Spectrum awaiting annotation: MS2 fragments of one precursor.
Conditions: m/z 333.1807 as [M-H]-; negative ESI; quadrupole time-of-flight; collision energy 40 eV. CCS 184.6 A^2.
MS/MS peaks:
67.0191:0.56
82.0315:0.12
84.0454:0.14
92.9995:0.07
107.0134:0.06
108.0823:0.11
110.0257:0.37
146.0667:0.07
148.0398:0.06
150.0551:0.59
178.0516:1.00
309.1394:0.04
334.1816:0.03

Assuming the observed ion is [M-H]-, M is 333.1807 + 1.0073 = 334.1880 Da.
Candidates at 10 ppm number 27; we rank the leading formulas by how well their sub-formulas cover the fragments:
C11H26N8O2S -5.9 ppm, 92%
C18H26N2O4 -3.8 ppm, 90%
C15H27FN2O5 -7.3 ppm, 73%
Tied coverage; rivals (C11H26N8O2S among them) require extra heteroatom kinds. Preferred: C18H26N2O4, -3.8 ppm, RDBE 7.
With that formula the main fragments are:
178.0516 C9H8NO3-, loss of C9H17NO
150.0551 C8H8NO2-, loss of C10H17NO2
110.0257 C5H4NO2-, loss of C13H21NO2
108.0823 C7H10N-, loss of C11H15NO4
107.0134 C6H3O2-, loss of C12H22N2O2
92.9995 C5HO2-, loss of C13H24N2O2
84.0454 C4H6NO-, loss of C14H19NO3
82.0315 C4H4NO-, loss of C14H21NO3
67.0191 C4H3O-, loss of C14H22N2O3
Cleaved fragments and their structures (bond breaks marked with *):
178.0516 *C(=O)CCCNC(=O)c1ccco1
150.0551 *CCCNC(=O)c1ccco1
110.0257 *NC(=O)c1ccco1
108.0823 *NC1CC(*)C12CCC2
Assigned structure c1ccoc1C(=O)NCCCC(=O)NC1CC(OCC)C12CCC2; molecular formula C18H26N2O4.
